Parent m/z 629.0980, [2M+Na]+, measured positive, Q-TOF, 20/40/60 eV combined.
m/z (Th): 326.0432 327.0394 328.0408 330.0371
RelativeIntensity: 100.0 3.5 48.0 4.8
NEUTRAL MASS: 303.0541
FORMULA: C12H15Cl2N3O2
